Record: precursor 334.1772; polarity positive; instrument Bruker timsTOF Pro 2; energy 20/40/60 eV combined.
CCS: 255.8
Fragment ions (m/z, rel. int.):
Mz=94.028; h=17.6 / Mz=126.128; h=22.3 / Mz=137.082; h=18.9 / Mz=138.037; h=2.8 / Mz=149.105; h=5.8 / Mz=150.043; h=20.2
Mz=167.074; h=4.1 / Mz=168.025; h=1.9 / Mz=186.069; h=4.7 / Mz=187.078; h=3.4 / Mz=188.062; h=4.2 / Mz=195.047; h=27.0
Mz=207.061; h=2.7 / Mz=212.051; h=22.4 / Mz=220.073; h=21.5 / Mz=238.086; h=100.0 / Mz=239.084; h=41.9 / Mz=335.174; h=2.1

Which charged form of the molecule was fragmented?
[M+H]+
What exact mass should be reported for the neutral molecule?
333.1689
Major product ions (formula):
220.073 C10H10N3O3+, 186.069 C10H8N3O+, 150.043 C7H6N2O2+, 126.128 C8H16N+, 94.028 C5H4NO+
Formula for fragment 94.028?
C5H4NO+
Which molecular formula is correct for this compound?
C17H23N3O4
Which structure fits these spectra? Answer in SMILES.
CC1CCCCC1OCCNC(=O)Cn1c(=O)oc2cccnc21
